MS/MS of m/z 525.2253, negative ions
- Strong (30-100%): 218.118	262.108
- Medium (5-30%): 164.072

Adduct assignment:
[2M-H]-
From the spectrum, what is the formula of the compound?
C14H17NO4
Elucidated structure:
CCOc1cccc(C(=O)N2CCC(C(=O)O)C2)c1
MS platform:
Bruker timsTOF Pro 2
Energy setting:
40 eV
CCS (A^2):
222.1
